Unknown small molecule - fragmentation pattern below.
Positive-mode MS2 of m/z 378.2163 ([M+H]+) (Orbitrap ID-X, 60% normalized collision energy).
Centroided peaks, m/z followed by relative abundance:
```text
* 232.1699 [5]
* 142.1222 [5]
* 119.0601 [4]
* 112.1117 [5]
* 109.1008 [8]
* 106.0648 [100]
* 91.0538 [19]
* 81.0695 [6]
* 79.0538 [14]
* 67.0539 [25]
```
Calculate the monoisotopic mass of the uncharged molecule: 377.2103
Structurally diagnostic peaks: 91.0538 = benzyl/tropylium
Chemical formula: C23H27N3O2
Write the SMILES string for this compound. c1(C(C(=O)NC2CCCCCC2CO)n2cnc3ccccc32)ccccc1
